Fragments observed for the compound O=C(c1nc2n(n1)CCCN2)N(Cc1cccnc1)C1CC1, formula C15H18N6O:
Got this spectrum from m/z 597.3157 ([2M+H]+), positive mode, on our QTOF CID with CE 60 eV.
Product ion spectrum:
92.050,"14"
151.062,"100"
188.094,"3"
216.124,"7"
299.162,"32"
Ion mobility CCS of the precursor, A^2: 230.1
